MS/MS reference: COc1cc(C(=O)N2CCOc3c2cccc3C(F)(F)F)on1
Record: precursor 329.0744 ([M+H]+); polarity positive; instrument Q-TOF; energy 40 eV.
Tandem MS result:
{"mz": [70.0295, 83.0009, 98.0244, 120.0451, 126.0191, 154.0470, 168.0260, 174.0530, 182.0417, 188.0322, 194.0418, 202.0479, 203.0553, 210.0366, 214.0468, 221.0522, 229.0589, 309.0691],
 "intensity": [5, 6, 5, 6, 100, 5, 9, 13, 8, 21, 4, 17, 23, 5, 5, 4, 5, 4],
 "annotation": ["C3H4NO+", "", "", "", "C5H4NO3+", "", "C8H4F2NO+", "C8H7F3N+", "C9H6F2NO+", "C8H5F3NO+", "", "C9H7F3NO+", "C9H8F3NO+", "C10H6F2NO2+", "", "C11H7F2N2O+", "", "C14H11F2N2O4+"]}
